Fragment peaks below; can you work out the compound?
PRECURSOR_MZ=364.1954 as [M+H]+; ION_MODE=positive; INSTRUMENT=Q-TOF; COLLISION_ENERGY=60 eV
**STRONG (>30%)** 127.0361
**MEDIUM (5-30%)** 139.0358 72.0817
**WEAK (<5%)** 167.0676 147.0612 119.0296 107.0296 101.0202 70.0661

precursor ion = C18H24F2N5O+
fragments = 139.0358 C8H5F2+, 127.0361 C7H5F2+, 72.0817 C4H10N+
formula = C18H23F2N5O
groups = tertiary amine, urea, benzene ring, pyrazole, aryl fluoride
name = 3-[1-(2,6-difluorophenyl)cyclobutyl]-1-{1-[2-(dimethylamino)ethyl]-1H-pyrazol-3-yl}urea
smiles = CN(C)CCn1ccc(NC(=O)NC2(c3c(F)cccc3F)CCC2)n1
